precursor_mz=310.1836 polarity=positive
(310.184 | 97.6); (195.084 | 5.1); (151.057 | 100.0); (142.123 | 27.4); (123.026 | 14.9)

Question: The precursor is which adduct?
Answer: [M+H]+
Question: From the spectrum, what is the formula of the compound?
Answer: C17H27NO2S
Question: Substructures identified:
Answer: tertiary amine, thioether, benzene ring, morpholine
Question: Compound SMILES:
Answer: Cc1ccc(SCCOCCN2CC(C)OC(C)C2)cc1
Question: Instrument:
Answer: Orbitrap ID-X
Question: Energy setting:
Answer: NCE 20%
